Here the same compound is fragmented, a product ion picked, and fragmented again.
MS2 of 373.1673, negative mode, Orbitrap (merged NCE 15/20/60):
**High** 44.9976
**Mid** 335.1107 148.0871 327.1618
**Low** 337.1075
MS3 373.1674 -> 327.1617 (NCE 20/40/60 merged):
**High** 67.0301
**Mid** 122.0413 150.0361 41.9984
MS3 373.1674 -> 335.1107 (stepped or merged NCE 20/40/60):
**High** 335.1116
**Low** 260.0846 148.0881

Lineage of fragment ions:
C19H22FN4O3- -(CH2O2)-> C18H20FN4O-
{"adduct": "[M+HCOO]-", "formula": "C18H21FN4O", "smiles": "O=C(NCc1ccc(F)cc1)N1C2CCC1CC(n1cccn1)C2"}
